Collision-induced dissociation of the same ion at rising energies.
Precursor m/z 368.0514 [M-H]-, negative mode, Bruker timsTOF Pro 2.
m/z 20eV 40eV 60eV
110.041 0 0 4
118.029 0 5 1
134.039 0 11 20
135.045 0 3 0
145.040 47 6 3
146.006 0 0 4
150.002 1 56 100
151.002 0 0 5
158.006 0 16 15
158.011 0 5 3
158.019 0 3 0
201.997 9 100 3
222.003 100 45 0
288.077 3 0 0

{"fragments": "222.003 C10H5FNO2S-; 201.997 C10H4NO2S-; 158.006 C9HFNO-; 145.040 C8H5N2O-", "formula": "C18H12FN3O3S", "smiles": "O=C1CC(Sc2nnc(-c3ccccc3)o2)C(=O)N1c1ccccc1F", "name": "1-(2-fluorophenyl)-3-[(5-phenyl-1,3,4-oxadiazol-2-yl)sulfanyl]pyrrolidine-2,5-dione"}
